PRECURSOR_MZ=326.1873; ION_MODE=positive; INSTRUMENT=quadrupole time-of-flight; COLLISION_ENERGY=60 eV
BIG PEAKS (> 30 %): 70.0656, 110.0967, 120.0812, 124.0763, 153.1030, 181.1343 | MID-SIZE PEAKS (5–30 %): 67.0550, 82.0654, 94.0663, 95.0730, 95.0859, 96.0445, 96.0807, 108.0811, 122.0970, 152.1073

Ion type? [M+H]+
Provide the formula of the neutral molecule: C19H23N3O2
Which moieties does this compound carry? lactam; tertiary amine; benzene ring; piperidine
Identify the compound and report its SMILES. CN1CCC2(CCN(Cc3cc(-c4ccccc4)on3)CC2)C1=O
